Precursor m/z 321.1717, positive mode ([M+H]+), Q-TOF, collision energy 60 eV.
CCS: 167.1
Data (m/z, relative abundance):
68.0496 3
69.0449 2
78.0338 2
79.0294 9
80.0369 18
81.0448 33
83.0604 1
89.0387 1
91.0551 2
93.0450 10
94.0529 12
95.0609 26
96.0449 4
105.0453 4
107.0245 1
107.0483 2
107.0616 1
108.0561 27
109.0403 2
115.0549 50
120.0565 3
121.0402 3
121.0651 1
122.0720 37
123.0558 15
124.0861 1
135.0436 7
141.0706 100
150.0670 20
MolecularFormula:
C19H20N4O
SMILES:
CN(Cc1ccc2ccccc2c1)C(=O)CN(C)c1cnccn1
What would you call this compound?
N-methyl-2-[methyl(pyrazin-2-yl)amino]-N-[(naphthalen-2-yl)methyl]acetamide
